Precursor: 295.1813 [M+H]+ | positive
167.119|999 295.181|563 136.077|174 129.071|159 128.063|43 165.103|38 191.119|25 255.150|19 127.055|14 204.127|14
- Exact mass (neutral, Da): 294.1732
- Formula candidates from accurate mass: C19H22N2O (+2.8 ppm), C18H27ClO (-3.5 ppm), C9H20F2N8O (+4.1 ppm), C13H24F2N2O3 (-5.0 ppm); 14 CHNOPSFCl formulas within 10 ppm
- Neutral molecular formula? C19H22N2O
- Structural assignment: C#CCC(NCc1ncc(C)c(OC)c1C)c1ccccc1
- Instrument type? Bruker timsTOF Pro 2
- Energy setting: 20 eV
- CCS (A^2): 171.1
